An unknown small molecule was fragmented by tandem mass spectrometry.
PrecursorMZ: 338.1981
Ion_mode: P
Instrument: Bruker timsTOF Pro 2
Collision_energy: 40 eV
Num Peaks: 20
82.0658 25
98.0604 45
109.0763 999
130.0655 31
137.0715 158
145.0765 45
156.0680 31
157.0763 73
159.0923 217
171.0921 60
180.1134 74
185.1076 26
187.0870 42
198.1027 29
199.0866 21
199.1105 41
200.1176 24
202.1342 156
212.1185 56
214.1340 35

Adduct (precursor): [M+H]+
Suggest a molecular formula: C19H23N5O
In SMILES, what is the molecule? Cc1cc(C)n(CC(=O)N2CCN(c3cccc4[nH]ccc34)CC2)n1
